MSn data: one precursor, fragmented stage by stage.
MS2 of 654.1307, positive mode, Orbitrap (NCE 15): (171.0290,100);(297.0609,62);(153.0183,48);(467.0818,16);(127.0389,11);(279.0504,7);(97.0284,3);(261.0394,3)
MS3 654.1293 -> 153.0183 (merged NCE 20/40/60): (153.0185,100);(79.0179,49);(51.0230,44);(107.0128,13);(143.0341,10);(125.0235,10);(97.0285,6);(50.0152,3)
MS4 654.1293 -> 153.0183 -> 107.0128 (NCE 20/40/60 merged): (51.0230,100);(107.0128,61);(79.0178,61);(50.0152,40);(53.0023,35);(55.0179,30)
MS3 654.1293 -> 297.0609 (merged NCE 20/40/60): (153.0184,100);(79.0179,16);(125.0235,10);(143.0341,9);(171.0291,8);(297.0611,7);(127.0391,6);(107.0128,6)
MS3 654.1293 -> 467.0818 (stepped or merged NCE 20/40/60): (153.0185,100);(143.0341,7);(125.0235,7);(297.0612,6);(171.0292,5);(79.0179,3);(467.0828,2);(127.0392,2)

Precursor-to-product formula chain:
C27H28NO18+ -(C20H23NO14)-> C7H5O4+ -(CH2O2)-> C6H3O2+
C27H28NO18+ -(C14H15NO10)-> C13H13O8+
C27H28NO18+ -(C7H9NO5)-> C20H19O13+
What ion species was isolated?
[M+NH4]+
Q: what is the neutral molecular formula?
C27H24O18
What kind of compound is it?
Tannins
Biosynthetic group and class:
Shikimates and Phenylpropanoids > Phenolic acids (C6-C1)
Canonical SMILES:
O=C(OCC1OC(OC(=O)c2cc(O)c(O)c(O)c2)C(O)C(OC(=O)c2cc(O)c(O)c(O)c2)C1O)c1cc(O)c(O)c(O)c1
Title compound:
1,3,6-Tris-o-(3,4,5-trihydroxybenzoyl)hexopyranose
